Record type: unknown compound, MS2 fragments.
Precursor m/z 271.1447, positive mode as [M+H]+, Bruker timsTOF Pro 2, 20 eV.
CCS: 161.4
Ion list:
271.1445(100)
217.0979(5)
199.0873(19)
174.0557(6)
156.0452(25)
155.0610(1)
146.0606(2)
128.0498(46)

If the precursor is [M+H]+, then M = 271.1447 - 1.0073 = 270.1374 Da.
Of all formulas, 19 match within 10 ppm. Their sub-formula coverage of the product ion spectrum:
C8H20ClFN6O +1.1 ppm, 53%
C7H20FN6O2P +1.8 ppm, 100%
C16H18N2O2 +2.2 ppm, 100%
C8H22N4O4S +4.6 ppm, 98%
Tied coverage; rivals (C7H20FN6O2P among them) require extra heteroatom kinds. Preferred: C16H18N2O2, +2.2 ppm, RDBE 9.
Working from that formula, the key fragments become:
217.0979 C12H13N2O2+, loss of C4H6
199.0873 C12H11N2O+, loss of C4H8O
156.0452 C10H6NO+, loss of C6H13NO
128.0498 C9H6N+, loss of C7H13NO2
All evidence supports C16H18N2O2 with the connectivity CCC1COCCN1C(=O)c1nccc2ccccc12.
